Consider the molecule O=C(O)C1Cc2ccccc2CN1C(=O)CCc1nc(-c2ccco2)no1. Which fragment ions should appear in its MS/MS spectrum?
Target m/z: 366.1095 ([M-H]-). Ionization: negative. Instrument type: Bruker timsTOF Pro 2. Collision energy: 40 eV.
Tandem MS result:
s (above 30% of base peak): m/z 176.071
m (5-30%): m/z 105.070,130.066,148.027
w (below 5%): m/z 98.024,103.054,132.082,174.092
CCS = 195.0
